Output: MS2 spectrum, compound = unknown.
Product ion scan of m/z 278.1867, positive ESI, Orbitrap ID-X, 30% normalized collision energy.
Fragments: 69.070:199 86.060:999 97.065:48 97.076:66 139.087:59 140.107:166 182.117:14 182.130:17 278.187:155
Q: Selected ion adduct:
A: [M+H]+
Q: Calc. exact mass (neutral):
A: 277.1790
Q: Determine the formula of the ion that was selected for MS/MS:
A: C15H24N3O2+
Q: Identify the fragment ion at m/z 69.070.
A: C5H9+
Q: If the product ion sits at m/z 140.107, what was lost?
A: C7H10N2O
Q: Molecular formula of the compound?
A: C15H23N3O2
Q: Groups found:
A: amide, morpholine, pyrazole
Q: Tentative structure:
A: Cc1n[nH]c(C)c1C1COCCN1C(=O)C1CCCC1
